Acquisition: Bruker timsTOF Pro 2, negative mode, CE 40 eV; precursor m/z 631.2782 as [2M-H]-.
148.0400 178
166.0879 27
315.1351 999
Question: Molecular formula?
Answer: C17H20N2O4
Question: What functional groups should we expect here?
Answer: carboxylic acid, amide, pyridine
Question: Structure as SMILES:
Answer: O=C(O)C(Cc1ccncc1)NC(=O)C12CC1COC21CCC1
